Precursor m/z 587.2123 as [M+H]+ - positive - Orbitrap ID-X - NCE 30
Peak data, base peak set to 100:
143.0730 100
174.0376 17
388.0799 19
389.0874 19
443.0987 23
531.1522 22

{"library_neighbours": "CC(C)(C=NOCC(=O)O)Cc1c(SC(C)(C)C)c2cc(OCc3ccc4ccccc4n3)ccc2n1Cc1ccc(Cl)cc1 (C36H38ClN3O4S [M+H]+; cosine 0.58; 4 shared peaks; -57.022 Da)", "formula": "C34H35ClN2O3S", "fragments": "531.1522 C30H28ClN2O3S+, 443.0987 C26H20ClN2OS+, 143.0730 C10H9N+", "class": "Organoheterocyclic compounds / Quinolines and derivatives", "smiles": "CC(C)(C)Sc1c(CC(C)(C)C(=O)O)n(Cc2ccc(Cl)cc2)c2ccc(OCc3ccc4ccccc4n3)cc12", "name": "Quiflapon"}
